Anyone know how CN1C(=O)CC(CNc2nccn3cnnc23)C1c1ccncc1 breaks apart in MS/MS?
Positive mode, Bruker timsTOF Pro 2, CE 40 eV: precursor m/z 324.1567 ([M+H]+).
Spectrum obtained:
mz  Relative intensity  Ion
80.050  52  C5H6N+
107.061  18  C6H7N2+
110.061  41  C6H8NO+
117.058  16  C8H7N+
120.081  16  C8H10N+
121.051  30  C5H5N4+
121.077  14  C7H9N2+
122.084  23  C7H10N2+
130.066  100  C9H8N+
132.082  23  C9H10N+
136.062  43  C5H6N5+
147.092  17  C9H11N2+
148.062  82  C6H6N5+
158.060  30  C10H8NO+
161.108  55  C10H13N2+
174.078  30  C8H8N5+
175.087  13  C10H11N2O+
177.103  13  C10H13N2O+
189.103  86  C11H13N2O+
